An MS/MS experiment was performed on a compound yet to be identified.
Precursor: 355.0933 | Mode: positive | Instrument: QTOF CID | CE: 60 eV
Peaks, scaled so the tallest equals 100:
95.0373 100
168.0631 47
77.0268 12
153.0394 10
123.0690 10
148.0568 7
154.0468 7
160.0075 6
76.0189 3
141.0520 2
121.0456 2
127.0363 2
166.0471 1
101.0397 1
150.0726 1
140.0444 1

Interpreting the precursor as [M+H]+ gives M = 355.0933 - 1.0073, i.e. 354.0860 Da.
Accurate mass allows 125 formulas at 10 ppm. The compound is C16H16F2N2O3S (+3.0 ppm, 9 rings plus double bonds).
Fragment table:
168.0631 C9H8F2N+, loss of C7H9NO3S
160.0075 C5H6NO3S+, loss of C11H11F2N
154.0468 C8H6F2N+, loss of C8H11NO3S
This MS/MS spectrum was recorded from CCOc1ccc(S(=O)(=O)N2CCCc3cc(F)c(F)cc32)cn1, which has the formula C16H16F2N2O3S.
